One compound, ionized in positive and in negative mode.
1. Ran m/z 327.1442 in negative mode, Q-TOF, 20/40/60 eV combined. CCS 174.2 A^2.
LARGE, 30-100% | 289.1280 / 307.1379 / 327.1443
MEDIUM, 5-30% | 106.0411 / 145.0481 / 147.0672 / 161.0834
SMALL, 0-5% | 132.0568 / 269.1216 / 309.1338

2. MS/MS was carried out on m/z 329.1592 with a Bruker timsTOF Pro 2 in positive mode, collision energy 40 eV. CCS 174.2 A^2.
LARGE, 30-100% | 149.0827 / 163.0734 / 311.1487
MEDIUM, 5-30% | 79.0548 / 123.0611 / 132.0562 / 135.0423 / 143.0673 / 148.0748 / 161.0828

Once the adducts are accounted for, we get 328.1515 from 327.1442 as [M-H]-, 328.1519 from 329.1592 as [M+H]+.
Formula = C15H19F3N4O
Fragments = from the [M-H]- precursor, 307.1379 C15H17F2N4O-, 289.1280 C12H16F3N4O-, 161.0834 C8H9N4-, 147.0672 C7H7N4-, 145.0481 C7H7F2O-
Smiles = Cc1cc2c(NCC3(O)CCCC(C(F)(F)F)C3)nccn2n1
